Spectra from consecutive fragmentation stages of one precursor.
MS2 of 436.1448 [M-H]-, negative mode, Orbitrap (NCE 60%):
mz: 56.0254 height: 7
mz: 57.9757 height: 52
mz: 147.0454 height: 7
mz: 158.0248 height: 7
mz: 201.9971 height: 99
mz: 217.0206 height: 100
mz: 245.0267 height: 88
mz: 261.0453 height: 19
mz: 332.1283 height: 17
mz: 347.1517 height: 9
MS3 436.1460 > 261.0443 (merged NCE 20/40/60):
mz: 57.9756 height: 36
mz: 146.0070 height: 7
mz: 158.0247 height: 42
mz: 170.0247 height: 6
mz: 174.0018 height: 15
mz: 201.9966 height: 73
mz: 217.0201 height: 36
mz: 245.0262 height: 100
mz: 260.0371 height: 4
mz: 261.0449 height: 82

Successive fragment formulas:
C22H22N5O3S- -(C11H13NO)-> C11H9N4O2S-
Formula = C22H23N5O3S
Smiles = COc1cccc2cc(-c3nnc(SCC(=O)Nc4ccccc4C(C)C)n3N)oc12
Name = 2-{[4-amino-5-(7-methoxy-1-benzofuran-2-yl)-4H-1,2,4-triazol-3-yl]sulfanyl}-N-[2-(propan-2-yl)phenyl]acetamide
